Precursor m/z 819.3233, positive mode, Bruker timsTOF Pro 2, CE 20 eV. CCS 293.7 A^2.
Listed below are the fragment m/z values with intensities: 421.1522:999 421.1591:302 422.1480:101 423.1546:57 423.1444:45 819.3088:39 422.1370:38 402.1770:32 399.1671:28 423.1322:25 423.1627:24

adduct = [2M+Na]+
formula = C22H26N2O3S
